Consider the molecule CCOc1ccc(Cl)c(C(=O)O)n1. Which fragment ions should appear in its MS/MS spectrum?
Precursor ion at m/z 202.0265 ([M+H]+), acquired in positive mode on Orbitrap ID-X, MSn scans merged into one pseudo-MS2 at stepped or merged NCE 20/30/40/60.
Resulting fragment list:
- +++, >30%: 72.9839, 127.9895 [C5H3ClNO+], 202.0264 [C8H9ClNO3+]
- ++, 5-30%: 146.0001 [C5H5ClNO2+], 156.0209 [C7H7ClNO+], 99.9947 [C4H3ClN+], 173.9951 [C6H5ClNO3+]
- +, <5%: 90.0104, 48.9839, 82.0286, 184.0156 [C8H7ClNO2+], 65.0385, 92.0495 [C6H6N+]
